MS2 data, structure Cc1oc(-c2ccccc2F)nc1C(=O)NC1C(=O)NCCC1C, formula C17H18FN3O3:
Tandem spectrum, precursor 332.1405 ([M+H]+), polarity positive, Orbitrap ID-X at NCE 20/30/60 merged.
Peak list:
41.0387 <2> [C3H5+]
43.0180 <3> [C2H3O+]
55.0543 <3> [C4H7+]
67.0543 <3> [C5H7+]
69.0334 <3> [C4H5O+]
69.0699 <8> [C5H9+]
83.0492 <5> [C5H7O+]
84.0807 <58> [C5H10N+]
112.0756 <16> [C6H10NO+]
134.0401 <100> [C8H5FN+]
161.0513 <3> [C9H6FN2+]
162.0351 <20> [C9H5FNO+]
176.0507 <2> [C10H7FNO+]
178.0664 <6> [C10H9FNO+]
194.0613 <5>
203.0617 <23> [C11H8FN2O+]
222.0562 <52>
286.1352 <64> [C16H17FN3O+]
314.1301 <14> [C17H17FN3O2+]
332.1404 <60> [C17H19FN3O3+]
